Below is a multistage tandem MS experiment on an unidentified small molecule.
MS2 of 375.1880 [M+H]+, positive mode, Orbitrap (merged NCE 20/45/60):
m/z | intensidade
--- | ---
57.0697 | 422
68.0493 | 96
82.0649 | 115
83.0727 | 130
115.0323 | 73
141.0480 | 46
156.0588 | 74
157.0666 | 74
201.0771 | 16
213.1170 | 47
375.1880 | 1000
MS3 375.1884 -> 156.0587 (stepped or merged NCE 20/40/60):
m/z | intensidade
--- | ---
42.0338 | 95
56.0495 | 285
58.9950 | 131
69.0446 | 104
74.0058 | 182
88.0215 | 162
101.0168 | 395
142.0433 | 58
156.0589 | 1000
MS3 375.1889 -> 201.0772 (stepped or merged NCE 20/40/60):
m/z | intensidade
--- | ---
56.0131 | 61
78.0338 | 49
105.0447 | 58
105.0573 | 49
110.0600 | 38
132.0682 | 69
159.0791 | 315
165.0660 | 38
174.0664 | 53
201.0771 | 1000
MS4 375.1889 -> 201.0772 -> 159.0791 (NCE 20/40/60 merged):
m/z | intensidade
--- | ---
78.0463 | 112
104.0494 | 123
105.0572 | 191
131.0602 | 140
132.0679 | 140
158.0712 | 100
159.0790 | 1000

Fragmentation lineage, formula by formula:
C16H31N4O2S2+ -(C10H21NO2S)-> C6H10N3S+
- Suggest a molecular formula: C16H30N4O2S2
- SMILES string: CCc1nsc(N2CCCN(S(=O)(=O)CCCC(C)(C)C)CC2)n1
